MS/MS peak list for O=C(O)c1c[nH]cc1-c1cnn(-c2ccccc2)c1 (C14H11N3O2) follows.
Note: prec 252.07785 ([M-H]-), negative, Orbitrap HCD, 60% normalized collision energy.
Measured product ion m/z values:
104.03795	999
105.04575	46
130.04092	39	C7H4N3-
141.04572	130	C9H5N2-
153.05836	24
154.06605	82
180.06906	185
181.07689	138
